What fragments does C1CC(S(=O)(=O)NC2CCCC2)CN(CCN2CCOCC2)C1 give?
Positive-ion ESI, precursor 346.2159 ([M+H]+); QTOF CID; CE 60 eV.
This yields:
mz 70.065 abund 51
mz 82.065 abund 121
mz 84.081 abund 115
mz 86.097 abund 24
mz 96.081 abund 562
mz 98.097 abund 44
mz 110.097 abund 496
mz 112.112 abund 28
mz 114.092 abund 1000
mz 128.107 abund 35
mz 191.085 abund 58
mz 259.149 abund 82
